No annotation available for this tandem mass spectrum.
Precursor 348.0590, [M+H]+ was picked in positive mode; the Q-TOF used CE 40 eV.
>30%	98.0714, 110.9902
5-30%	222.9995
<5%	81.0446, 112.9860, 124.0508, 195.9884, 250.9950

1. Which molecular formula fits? C14H13N5O2S2
2. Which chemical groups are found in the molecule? amide; thiophene; pyrazole; thiazole
3. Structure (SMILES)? Cn1ccc(NC(=O)Cc2csc(NC(=O)c3cccs3)n2)n1
